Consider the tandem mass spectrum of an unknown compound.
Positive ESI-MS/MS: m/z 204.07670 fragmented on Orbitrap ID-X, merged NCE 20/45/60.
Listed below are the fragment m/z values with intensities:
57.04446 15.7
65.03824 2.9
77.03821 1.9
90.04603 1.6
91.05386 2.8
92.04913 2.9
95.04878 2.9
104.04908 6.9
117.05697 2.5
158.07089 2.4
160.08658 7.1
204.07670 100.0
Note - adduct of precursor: [M+H]+. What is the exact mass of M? 203.0695. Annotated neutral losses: CO2 (carbon dioxide) to 160.08658. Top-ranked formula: C10H9N3O2. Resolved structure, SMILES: Cn1ncnc1-c1ccc(C(=O)O)cc1.
